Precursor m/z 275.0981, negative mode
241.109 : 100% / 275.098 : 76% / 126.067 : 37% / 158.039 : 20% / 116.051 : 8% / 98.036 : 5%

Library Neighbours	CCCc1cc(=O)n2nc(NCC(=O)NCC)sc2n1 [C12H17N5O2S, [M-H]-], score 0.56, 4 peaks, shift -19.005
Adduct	[M-H]-
Candidate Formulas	C14H22Cl2O (+2.2 ppm), C10H14F6N2 (-2.7 ppm), C13H16N4OS (+3.2 ppm), C17H18ClF (-9.9 ppm); 26 CHNOPSFCl formulas within 10 ppm
Formula	C13H16N4OS
Fragments	158.039 C5H8N3OS-
Name	2-[(5-benzyl-1,3,4-thiadiazol-2-yl)amino]-N-ethylacetamide
Smiles	CCNC(=O)CNc1nnc(Cc2ccccc2)s1
Instrument	Bruker timsTOF Pro 2
Collision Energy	20 eV
Ccs	180.6
